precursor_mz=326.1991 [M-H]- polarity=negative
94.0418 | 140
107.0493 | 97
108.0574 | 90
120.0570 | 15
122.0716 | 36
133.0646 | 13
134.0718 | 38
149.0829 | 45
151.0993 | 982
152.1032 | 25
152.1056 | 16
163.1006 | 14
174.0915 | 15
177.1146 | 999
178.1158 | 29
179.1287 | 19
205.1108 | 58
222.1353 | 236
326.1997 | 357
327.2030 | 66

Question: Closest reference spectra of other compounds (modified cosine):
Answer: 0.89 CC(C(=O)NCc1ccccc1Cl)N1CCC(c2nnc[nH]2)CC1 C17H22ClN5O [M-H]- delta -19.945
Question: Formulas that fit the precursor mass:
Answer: C18H25N5O (+1.4 ppm), C10H29N7O3S (+3.4 ppm), C16H30N3O2P (-3.6 ppm), C11H30N5O4P (+8.7 ppm); 18 CHNOPSFCl formulas within 10 ppm
Question: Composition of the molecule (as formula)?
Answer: C18H25N5O
Question: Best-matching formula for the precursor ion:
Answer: C18H24N5O-
Question: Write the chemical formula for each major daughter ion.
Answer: 222.1353 C10H16N5O-, 205.1108 C10H13N4O-, 177.1146 C9H13N4-, 151.0993 C7H11N4-, 149.0829 C7H9N4-, 108.0574 C5H6N3-, 107.0493 C7H7O-, 94.0418 C4H4N3-
Question: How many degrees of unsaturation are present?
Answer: 9
Question: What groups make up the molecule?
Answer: amide; tertiary amine; benzene ring; piperidine
Question: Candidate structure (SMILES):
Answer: Cc1ccc(CNC(=O)C(C)N2CCC(c3nnc[nH]3)CC2)cc1
Question: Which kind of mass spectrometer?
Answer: Bruker timsTOF Pro 2
Question: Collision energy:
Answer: 40 eV
Question: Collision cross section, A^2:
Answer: 181.8
